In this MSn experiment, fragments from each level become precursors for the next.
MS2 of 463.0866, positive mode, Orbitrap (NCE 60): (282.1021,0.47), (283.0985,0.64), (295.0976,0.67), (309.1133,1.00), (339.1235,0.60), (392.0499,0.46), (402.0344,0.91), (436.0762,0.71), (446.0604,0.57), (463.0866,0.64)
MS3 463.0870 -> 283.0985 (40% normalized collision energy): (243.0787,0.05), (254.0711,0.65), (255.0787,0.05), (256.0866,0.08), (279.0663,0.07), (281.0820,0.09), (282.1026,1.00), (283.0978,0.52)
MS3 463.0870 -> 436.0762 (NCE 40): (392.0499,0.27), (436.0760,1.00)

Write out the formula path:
C22H20BrN6O+ -(C4H9BrN2O)-> C18H11N4+
C22H20BrN6O+ -(CHN)-> C21H19BrN5O+
{"adduct": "[M+H]+", "formula": "C22H19BrN6O", "smiles": "n1cnc(N)c2c(-c3cccc(Br)c3)cc(-c3ccc(N4CCOCC4)nc3)nc12"}
